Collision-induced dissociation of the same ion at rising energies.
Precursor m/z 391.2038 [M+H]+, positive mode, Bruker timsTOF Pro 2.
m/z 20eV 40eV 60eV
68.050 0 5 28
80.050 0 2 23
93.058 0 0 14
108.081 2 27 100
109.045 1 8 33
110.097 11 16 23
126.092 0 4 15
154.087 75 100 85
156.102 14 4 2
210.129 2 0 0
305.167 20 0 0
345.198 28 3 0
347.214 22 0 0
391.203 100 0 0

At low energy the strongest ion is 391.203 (C21H28FN2O4+), but at high energy 108.081 (C7H10N+) outgrows it.
FRAGMENTS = 347.214 C20H28FN2O2+; 345.198 C20H26FN2O2+; 305.167 C17H22FN2O2+; 156.102 C8H14NO2+; 154.087 C8H12NO2+; 126.092 C7H12NO+; 110.097 C7H12N+; 109.045 C7H6F+
FORMULA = C21H27FN2O4
SMILES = c1cc(F)ccc1COC1CCN(C(=O)C2CCC(C(=O)O)N2C2CC2)CC1
NAME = 1-cyclopropyl-5-{4-[(4-fluorophenyl)methoxy]piperidine-1-carbonyl}pyrrolidine-2-carboxylic acid
